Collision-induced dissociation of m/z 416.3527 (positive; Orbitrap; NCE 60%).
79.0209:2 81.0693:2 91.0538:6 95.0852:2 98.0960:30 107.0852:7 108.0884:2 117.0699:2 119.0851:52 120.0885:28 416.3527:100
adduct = [M+H]+
neutral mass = 415.3450
candidate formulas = C20H45N7S (-0.7 ppm), C27H45NO2 (+0.9 ppm), C24H46FNO3 (-1.8 ppm), C22H46ClN5 (+3.0 ppm), C20H42FN7O (+4.7 ppm)
formula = C27H45NO2
fragments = 119.0851 C9H11+, 107.0852 C8H11+, 98.0960 C6H12N+
smiles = CC1CCC2C(C)C3CCC4C(CC5C4CC(O)C4CC(O)CCC45C)C3CN2C1
name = Hupehenine
main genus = Fritillaria
